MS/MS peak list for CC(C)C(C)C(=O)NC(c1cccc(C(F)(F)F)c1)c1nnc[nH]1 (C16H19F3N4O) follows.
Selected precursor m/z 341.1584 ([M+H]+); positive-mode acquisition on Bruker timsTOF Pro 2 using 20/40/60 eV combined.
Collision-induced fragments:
m/z (Th),INTENSITY
151.036,4
157.064,2
174.053,5
199.049,8
206.053,13
226.060,100
243.086,13
341.159,6
